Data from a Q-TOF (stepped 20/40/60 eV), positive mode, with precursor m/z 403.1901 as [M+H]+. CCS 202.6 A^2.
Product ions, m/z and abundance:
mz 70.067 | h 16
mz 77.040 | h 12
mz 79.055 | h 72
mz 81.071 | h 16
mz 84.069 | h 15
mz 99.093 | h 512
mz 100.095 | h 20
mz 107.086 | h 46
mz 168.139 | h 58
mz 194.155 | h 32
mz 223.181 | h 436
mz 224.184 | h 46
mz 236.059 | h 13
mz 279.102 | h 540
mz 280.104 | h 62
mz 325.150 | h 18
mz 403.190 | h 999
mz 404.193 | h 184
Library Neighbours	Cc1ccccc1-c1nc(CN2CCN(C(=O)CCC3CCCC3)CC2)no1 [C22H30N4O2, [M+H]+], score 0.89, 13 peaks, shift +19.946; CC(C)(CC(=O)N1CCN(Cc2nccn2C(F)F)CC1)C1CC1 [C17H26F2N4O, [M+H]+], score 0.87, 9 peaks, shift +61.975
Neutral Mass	402.1823
Formula	C21H27ClN4O2
Fragments	279.102 C13H16ClN4O+; 223.181 C13H23N2O+; 168.139 C10H18NO+; 99.093 C5H11N2+; 79.055 C6H7+
Name	6-chloro-2-{[4-(3-cyclopentylpropanoyl)piperazin-1-yl]methyl}-3,4-dihydroquinazolin-4-one
Smiles	O=C(CCC1CCCC1)N1CCN(Cc2nc3ccc(Cl)cc3c(=O)[nH]2)CC1
